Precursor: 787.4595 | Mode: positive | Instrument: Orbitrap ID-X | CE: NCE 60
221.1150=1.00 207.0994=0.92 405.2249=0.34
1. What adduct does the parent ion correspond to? [M+Na]+
2. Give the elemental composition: C42H68O12
3. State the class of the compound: Macrolides and analogues
4. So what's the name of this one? Dinactin
5. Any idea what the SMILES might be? CCC1CC2CCC(O2)C(C)C(=O)OC(C)CC2CCC(O2)C(C)C(=O)OC(CC)CC2CCC(O2)C(C)C(=O)OC(C)CC2CCC(O2)C(C)C(=O)O1
6. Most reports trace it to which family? Streptomycetaceae
